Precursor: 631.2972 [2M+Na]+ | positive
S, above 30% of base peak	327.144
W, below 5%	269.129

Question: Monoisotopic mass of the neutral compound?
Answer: 304.1535
Question: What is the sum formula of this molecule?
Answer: C15H20N4O3
Question: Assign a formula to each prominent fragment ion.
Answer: 327.144 C15H20N4NaO3+
Question: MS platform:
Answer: Bruker timsTOF Pro 2
Question: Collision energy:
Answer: 60 eV
Question: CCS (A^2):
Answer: 243.5
